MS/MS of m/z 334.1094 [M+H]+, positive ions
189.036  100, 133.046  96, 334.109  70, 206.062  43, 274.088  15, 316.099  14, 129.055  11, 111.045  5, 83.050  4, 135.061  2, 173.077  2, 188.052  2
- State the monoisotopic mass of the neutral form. 333.1013
- Candidate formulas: C11H22Cl2FN3O3 (-0.3 ppm), C12H20ClN5O2S (-1.5 ppm), C17H16FNO5 (+2.6 ppm), C13H15N7O2S (+4.0 ppm), C11H17FN5O4P (+5.7 ppm); 67 CHNOPSFCl formulas within 10 ppm
- Top-ranked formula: C17H16FNO5
- Identify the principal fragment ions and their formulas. 316.099 C17H15FNO4+, 274.088 C15H13FNO3+, 206.062 C11H9FNO2+, 189.036 C11H6FO2+, 133.046 C9H6F+
- Groups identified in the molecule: carboxylic acid; amide; benzene ring; furan; aryl fluoride
- Annotated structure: O=C(O)CC1(NC(=O)c2ccc(-c3ccc(F)cc3)o2)CCOC1
- Instrument: Bruker timsTOF Pro 2
- Which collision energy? stepped 20/40/60 eV
